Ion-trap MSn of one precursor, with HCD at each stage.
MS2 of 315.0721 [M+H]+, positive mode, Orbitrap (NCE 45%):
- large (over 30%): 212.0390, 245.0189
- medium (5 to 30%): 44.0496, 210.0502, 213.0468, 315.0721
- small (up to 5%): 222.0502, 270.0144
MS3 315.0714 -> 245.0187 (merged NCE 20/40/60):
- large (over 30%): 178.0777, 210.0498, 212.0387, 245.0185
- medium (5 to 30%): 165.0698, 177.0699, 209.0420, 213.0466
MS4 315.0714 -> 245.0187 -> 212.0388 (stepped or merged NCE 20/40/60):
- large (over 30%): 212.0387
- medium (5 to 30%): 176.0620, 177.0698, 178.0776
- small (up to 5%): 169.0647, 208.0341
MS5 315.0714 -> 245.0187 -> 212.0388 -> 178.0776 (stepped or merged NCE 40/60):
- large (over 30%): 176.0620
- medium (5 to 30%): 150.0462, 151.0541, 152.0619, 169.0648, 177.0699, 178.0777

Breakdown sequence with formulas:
C17H16ClN2S+ -(C3H6N2)-> C14H10ClS+ -(HS)-> C14H9Cl+
Determine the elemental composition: C17H15ClN2S
Candidate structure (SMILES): Clc1ccc2c(c1)C(C1=NCCN1)c1ccccc1CS2
